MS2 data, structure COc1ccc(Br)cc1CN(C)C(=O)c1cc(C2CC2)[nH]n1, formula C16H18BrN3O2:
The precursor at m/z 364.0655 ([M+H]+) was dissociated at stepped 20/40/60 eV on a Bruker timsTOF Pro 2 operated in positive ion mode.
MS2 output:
      m/z INTENSITY
===================
   89.039       235
   90.047       529
   92.063       147
  168.965       700
  178.098        94
  198.976      1000
